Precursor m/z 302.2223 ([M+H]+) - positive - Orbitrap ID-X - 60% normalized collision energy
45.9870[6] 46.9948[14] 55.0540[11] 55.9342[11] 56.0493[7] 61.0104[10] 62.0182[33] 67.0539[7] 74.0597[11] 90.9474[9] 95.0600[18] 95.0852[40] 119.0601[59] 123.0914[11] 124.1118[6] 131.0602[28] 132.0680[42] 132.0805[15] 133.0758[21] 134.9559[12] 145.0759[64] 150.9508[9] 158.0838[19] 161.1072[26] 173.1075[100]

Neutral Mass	301.2154
Candidate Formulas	C8H25F2N9O (0.0 ppm), C18H27N3O (-1.3 ppm), C13H27F4N3 (+3.0 ppm), C11H24FN9 (+3.8 ppm)
Formula	C18H27N3O
Fragments	173.1075 C11H13N2+, 145.0759 C9H9N2+, 132.0680 C8H8N2+, 119.0601 C7H7N2+, 95.0852 C7H11+
